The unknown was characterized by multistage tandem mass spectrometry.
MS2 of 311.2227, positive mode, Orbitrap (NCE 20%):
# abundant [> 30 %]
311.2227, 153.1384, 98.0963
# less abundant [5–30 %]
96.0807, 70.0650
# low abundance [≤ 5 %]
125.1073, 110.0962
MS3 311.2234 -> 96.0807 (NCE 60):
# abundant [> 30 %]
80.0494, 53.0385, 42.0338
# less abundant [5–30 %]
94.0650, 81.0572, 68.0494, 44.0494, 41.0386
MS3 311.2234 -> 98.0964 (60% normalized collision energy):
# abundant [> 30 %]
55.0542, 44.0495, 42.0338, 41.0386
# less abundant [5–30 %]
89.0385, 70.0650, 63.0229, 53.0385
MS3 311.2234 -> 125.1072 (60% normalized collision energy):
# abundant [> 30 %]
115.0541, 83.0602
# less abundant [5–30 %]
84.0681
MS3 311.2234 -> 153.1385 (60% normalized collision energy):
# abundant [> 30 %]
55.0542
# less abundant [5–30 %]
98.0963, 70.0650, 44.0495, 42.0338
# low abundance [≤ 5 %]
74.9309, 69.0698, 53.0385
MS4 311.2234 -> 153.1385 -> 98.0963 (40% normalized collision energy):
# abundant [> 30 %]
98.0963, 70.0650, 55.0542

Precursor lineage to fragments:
C19H27N4+ -(C13H17N3)-> C6H10N+
C19H27N4+ -(C13H15N3)-> C6H12N+
C19H27N4+ -(C12H14N2)-> C7H13N2+
C19H27N4+ -(C10H10N2)-> C9H17N2+ -(C3H5N)-> C6H12N+
{"adduct": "[M+H]+", "formula": "C19H26N4", "smiles": "c12ccccc1n(C1CN(C3CCN(C)CC3)C1)c(C1CC1)n2"}
